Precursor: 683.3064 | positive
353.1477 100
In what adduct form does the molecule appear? [2M+Na]+
What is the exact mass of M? 330.1580
Give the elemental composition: C18H22N2O4
Fragment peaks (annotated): 353.1477 C18H22N2NaO4+
Instrument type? Bruker timsTOF Pro 2
CE: 60 eV
CCS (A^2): 244.3
